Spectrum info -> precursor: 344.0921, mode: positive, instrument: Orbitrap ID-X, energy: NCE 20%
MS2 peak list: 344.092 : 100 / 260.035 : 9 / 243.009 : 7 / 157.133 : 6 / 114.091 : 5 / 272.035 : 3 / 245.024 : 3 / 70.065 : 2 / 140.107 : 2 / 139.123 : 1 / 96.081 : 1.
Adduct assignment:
[M+H]+
What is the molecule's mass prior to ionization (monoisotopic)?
343.0854
Precursor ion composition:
C15H20Cl2N3O2+
Interpreted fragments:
260.035 C10H12Cl2N3O+; 243.009 C10H9Cl2N2O+; 157.133 C8H17N2O+; 114.091 C6H12NO+
Any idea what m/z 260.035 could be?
C10H12Cl2N3O+
Which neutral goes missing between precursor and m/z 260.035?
C5H8O
Formula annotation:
C15H19Cl2N3O2
Unsaturation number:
7
Q: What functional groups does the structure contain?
tertiary amine, urea, benzene ring, aryl chloride
Any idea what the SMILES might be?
O=C(Nc1ccc(Cl)c(Cl)c1)NC1CN(C2CCOCC2)C1
